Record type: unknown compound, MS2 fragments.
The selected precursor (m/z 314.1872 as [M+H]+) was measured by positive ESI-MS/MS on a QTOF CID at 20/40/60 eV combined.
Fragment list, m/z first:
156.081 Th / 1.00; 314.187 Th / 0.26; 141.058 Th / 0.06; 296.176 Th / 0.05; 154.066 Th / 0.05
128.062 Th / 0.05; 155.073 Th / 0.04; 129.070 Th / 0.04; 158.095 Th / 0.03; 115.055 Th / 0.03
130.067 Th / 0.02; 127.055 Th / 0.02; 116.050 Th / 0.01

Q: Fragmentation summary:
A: 296.176 C18H22N3O+, 156.081 C11H10N+, 155.073 C11H9N+, 154.066 C11H8N+, 141.058 C10H7N+
Q: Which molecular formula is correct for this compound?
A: C18H23N3O2
Q: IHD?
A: 9
Q: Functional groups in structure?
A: amide; alcohol; tertiary amine; benzene ring; pyridine; piperidine
Q: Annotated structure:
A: Cc1ccc2cc(CN3CCCC(O)(CC(N)=O)C3)ccc2n1
